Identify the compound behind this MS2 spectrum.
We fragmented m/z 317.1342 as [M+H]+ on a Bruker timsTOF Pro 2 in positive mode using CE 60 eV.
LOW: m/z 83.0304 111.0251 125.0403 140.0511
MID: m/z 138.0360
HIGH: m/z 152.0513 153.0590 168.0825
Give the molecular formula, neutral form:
C14H21FN2O3S
Substructures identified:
methoxy; aniline nitrogen; sulfonamide; benzene ring; piperazine; aryl fluoride
Assigned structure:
CCCS(=O)(=O)N1CCN(c2ccc(F)cc2OC)CC1
